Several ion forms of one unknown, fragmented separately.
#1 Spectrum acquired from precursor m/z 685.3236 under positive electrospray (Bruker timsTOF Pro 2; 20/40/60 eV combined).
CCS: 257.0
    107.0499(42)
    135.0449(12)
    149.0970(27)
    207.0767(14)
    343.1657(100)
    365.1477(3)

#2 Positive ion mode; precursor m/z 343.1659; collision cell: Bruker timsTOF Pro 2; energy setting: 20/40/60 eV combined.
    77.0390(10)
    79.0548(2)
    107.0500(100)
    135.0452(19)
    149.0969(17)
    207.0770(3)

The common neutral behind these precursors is 342.1582 from 685.3236 as [2M+H]+, 342.1586 from 343.1659 as [M+H]+.
FORMULA	C19H22N2O4
FRAGMENTS	from the [M+H]+ precursor, 207.0770 C10H11N2O3+; 149.0969 C10H13O+; 135.0452 C8H7O2+; 107.0500 C7H7O+; 77.0390 C6H5+
SMILES	CC(C)Oc1ccc(CNC(=O)NCc2ccc3c(c2)OCO3)cc1
